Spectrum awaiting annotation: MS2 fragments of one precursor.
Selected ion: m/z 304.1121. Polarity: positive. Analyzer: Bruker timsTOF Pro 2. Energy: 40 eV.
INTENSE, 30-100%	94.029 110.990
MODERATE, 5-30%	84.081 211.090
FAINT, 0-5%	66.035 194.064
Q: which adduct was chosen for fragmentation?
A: [M+H]+
Q: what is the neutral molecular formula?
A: C15H17N3O2S
Q: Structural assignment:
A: O=C(NC1CCN(C(=O)c2cc[nH]c2)CC1)c1ccsc1
